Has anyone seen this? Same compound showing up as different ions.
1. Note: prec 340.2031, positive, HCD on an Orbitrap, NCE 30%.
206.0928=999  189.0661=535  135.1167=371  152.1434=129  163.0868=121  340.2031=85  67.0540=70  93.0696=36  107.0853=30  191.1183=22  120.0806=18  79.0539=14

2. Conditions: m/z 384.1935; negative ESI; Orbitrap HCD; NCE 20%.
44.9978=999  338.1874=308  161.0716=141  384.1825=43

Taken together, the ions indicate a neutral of 339.1958 from 340.2031 as [M+H]+; 339.1953 from 384.1935 as [M+HCOO]-.
1. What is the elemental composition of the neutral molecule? C20H25N3O2
2. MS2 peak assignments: from the [M+HCOO]- precursor, 338.1874 C20H24N3O2-, 161.0716 C9H9N2O-
3. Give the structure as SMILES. O=C(Nc1ccc2c(c1)C(=O)NCC2)NC1CC2CC1C1CCCC21
